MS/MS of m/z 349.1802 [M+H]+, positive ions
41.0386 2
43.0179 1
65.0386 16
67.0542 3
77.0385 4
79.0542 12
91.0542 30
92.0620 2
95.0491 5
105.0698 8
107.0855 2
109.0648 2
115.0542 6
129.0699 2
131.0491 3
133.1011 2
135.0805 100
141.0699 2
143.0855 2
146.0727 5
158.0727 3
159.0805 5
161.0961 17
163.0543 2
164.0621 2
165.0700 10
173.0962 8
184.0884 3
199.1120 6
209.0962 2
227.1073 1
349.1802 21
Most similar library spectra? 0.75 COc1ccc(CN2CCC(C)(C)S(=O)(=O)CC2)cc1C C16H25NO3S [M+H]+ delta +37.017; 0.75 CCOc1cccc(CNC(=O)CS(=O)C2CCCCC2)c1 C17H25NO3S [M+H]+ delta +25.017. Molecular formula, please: C23H24O3. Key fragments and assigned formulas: 165.0700 C13H9+, 161.0961 C11H13O+, 91.0542 C7H7+, 79.0542 C6H7+, 65.0386 C5H5+. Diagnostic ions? 91.0542 = benzyl/tropylium; 77.0385 = phenyl. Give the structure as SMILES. Cc1cc(C=C2CCC(=Cc3cc(C)c(O)c(C)c3)C2=O)cc(C)c1O. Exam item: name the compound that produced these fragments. Pentagamavunon-1. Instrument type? Orbitrap ID-X, MSn scans merged into one pseudo-MS2. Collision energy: merged NCE 20/40/45/60.
